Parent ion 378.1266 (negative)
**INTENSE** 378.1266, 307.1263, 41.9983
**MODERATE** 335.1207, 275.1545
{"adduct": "[M-H]-", "neutral_mass": "379.1354", "formula": "C21H21N3O2S", "smiles": "NC1CCCN(c2c(C=C3SC(=O)NC3=O)cccc2-c2ccccc2)C1", "instrument": "Orbitrap ID-X", "collision_energy": "NCE 30"}
